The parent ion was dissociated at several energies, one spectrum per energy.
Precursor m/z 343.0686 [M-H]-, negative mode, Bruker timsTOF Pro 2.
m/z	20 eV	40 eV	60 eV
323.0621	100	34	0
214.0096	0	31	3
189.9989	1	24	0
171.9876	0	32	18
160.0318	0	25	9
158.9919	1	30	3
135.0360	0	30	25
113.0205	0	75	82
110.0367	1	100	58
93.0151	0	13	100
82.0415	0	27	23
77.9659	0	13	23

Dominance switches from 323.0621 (C13H12FN4O3S-) to 93.0151 (C6H2F-) across the collision energy range.
FRAGMENTS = 323.0621 C13H12FN4O3S-, 171.9876 C6H3FNO2S-, 158.9919 C6H4FO2S-, 113.0205 C6H3F2-, 93.0151 C6H2F-, 82.0415 C3H4N3-, 77.9659 NO2S-
FORMULA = C13H14F2N4O3S
SMILES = Cc1n[nH]c(C2OCCC2NS(=O)(=O)c2ccc(F)cc2F)n1
